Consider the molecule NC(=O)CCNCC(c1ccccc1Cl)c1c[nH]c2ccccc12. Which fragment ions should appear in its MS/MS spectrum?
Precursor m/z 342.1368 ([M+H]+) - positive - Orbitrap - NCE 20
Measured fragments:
<pre>
342.1366: 52;
254.0730: 1000;
242.0730: 54;
101.0705: 990;
84.0440: 104;
42.0337: 21
</pre>
